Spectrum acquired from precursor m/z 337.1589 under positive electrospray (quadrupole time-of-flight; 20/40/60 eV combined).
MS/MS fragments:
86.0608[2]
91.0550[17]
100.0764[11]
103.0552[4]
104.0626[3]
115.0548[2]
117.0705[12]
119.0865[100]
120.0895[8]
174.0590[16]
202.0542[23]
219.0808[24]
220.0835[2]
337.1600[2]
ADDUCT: [M+H]+
FRAGMENTS: 202.0542 C8H12NO3S+, 174.0590 C7H12NO2S+, 119.0865 C9H11+, 117.0705 C9H9+, 104.0626 C8H8+, 103.0552 C8H7+, 100.0764 C5H10NO+, 91.0550 C7H7+
DIAGNOSTIC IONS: 100.0764 = methylene-morpholinium; 91.0550 = benzyl/tropylium
FORMULA: C17H24N2O3S
RDBE: 7
GROUPS: amide, thioether, benzene ring, morpholine
SMILES: Cc1ccc(C(C)NC(=O)CSCC(=O)N2CCOCC2)cc1
